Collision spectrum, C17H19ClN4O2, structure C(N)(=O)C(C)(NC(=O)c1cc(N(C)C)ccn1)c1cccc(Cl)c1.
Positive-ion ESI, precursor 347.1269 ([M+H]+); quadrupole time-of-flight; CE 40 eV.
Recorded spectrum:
strong (>30%): 121.0767 [C7H9N2+]
medium (5-30%): 149.0717 [C8H9N2O+] 302.1059 [C16H17ClN3O+]
